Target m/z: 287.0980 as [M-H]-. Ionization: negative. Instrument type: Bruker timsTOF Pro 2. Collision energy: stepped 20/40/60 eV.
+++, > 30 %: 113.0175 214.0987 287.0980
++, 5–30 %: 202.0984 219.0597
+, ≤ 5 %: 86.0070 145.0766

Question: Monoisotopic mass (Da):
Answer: 288.1045
Question: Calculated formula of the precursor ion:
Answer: C14H15N4OS-
Question: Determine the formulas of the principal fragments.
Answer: 145.0766 C9H9N2-; 113.0175 C4H5N2S-
Question: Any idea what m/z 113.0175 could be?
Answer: C4H5N2S-
Question: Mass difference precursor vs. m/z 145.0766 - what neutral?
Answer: C5H6N2OS
Question: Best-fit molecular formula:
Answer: C14H16N4OS
Question: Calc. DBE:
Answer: 9
Question: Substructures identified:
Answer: amide, pyridine
Question: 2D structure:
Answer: Cc1nnc(CC(=O)NCC2(c3ccncc3)CC2)s1
Question: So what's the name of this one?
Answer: 2-(5-methyl-1,3,4-thiadiazol-2-yl)-N-{[1-(pyridin-4-yl)cyclopropyl]methyl}acetamide
